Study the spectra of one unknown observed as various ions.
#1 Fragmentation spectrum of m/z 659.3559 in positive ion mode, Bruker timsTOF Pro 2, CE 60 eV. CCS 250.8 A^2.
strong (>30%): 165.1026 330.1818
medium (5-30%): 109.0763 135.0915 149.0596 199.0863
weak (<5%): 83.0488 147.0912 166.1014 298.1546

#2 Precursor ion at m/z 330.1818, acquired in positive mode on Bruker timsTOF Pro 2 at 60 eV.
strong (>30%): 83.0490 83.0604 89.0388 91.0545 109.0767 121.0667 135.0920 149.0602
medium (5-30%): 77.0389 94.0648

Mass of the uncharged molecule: 329.1743 from 659.3559 as [2M+H]+, 329.1745 from 330.1818 as [M+H]+.
FORMULA: C18H23N3O3
FRAGMENTS: from the [2M+H]+ precursor, 330.1818 C18H24N3O3+, 165.1026 C9H13N2O+, 149.0596 C9H9O2+, 135.0915 C8H11N2+, 109.0763 C6H9N2+
SMILES: COCc1cccc(C(=O)NC2CCOC(c3cncn3C)C2)c1
